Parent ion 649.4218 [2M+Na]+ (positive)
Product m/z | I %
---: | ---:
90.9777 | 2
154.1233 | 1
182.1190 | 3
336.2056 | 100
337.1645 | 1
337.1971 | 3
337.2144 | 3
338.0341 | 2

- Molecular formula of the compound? C19H27N3O
- Calc. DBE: 8
- Which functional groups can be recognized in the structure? amide, aniline nitrogen, nitrile, benzene ring, piperidine
- Can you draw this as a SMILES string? CCC(CC)CC(=O)NC1CCN(c2ccc(C#N)cc2)CC1
- Instrument: Bruker timsTOF Pro 2
- Energy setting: 40 eV
- Collision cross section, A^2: 241.3
